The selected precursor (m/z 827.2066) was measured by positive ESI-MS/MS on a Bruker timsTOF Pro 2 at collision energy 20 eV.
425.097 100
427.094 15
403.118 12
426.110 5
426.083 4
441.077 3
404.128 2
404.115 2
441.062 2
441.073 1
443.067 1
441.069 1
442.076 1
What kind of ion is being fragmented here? [2M+Na]+. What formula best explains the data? C20H22N2O3S2.
